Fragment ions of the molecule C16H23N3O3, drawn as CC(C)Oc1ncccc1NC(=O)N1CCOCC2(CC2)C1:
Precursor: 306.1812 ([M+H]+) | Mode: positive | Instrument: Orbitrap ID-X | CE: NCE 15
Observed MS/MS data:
m/z  int  Ion
128.107  999  C7H14NO+
137.035  181  C6H5N2O2+
154.086  24  C8H12NO2+
264.135  165  C13H18N3O3+
306.182  36  C16H24N3O3+
